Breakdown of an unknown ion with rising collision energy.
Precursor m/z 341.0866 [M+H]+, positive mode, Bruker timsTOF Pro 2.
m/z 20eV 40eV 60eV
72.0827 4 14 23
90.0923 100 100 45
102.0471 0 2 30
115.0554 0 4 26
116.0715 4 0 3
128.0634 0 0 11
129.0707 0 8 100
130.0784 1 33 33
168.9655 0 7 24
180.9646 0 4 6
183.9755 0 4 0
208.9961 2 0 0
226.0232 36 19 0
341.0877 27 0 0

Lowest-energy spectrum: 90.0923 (C4H12NO+) on top. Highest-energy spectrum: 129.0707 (C10H9+) on top.
{"fragments": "226.0232 C10H13BrN+, 168.9655 C7H6Br+, 130.0784 C10H10+, 129.0707 C10H9+, 128.0634 C10H8+, 115.0554 C9H7+, 90.0923 C4H12NO+, 72.0827 C4H10N+", "formula": "C15H21BrN2O2", "smiles": "CC(CO)N(C)C(=O)NCC1(c2cccc(Br)c2)CC1"}
